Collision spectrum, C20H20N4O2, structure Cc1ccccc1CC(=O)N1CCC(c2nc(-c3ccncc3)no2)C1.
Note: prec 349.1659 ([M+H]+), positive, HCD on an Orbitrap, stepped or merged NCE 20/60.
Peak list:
m/e | 70.0648 | 105.0443 | 105.0695 | 120.0553 | 121.0392 | 161.0581 | 174.0661 | 217.1082 | 303.1490 | 349.1652
rel_int | 3 | 7 | 17 | 4 | 61 | 3 | 8 | 4 | 2 | 100
annotation | C4H8N+ | C6H5N2+ | C8H9+ | C6H6N3+ | C6H5N2O+ | C8H7N3O+ | C9H8N3O+ | C11H13N4O+ | - | C20H21N4O2+
